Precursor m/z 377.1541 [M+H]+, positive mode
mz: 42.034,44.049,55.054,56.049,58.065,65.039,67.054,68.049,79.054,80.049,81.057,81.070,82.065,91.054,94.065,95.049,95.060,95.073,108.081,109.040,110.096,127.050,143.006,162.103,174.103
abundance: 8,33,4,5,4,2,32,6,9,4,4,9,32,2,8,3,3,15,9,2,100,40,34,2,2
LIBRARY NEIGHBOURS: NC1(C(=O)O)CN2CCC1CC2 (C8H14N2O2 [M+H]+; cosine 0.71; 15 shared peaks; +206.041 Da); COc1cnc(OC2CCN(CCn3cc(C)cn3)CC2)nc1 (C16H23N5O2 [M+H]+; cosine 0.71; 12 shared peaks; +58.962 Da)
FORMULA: C19H22ClFN4O
FRAGMENTS: 143.006 C7H5ClF+; 110.096 C7H12N+; 44.049 C2H6N+
CLASS: Carboxylic acids and derivatives / Carboxylic acid derivatives
GROUPS: amide, tertiary amine, benzene ring, piperidine, pyrrolidine, imidazole, aryl fluoride
SMILES: CN1CC2C(C1)C2CN(Cc1ccc(F)c(Cl)c1)C(=O)c1cn(C)cn1
INSTRUMENT: Orbitrap ID-X
COLLISION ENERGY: NCE 60
